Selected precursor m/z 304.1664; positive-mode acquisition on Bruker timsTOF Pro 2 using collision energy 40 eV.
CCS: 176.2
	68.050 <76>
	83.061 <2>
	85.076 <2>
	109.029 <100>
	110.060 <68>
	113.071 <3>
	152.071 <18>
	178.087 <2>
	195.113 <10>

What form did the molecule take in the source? [M+H]+. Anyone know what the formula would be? C16H21N3O3. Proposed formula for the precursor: C16H22N3O3+. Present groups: amide; tertiary amine; piperazine; furan. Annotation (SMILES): Cc1ccoc1C(=O)N1CCN(Cc2c(C)noc2C)CC1.
